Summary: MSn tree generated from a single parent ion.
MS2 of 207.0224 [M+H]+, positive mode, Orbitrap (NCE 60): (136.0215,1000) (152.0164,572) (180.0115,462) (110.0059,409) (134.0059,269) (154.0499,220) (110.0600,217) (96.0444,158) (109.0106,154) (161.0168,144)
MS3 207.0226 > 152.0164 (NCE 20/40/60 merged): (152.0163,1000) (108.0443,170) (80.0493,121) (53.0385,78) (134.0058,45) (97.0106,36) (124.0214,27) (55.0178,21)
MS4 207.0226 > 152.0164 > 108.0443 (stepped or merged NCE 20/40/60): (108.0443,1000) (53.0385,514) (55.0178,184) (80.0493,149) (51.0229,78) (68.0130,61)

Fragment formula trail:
C9H7N2O2S+ -(C2HNO)-> C7H6NOS+ -(CS)-> C6H6NO+
1. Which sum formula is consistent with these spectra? C9H6N2O2S
2. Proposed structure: O=C(O)c1ccc(-c2cscn2)nc1
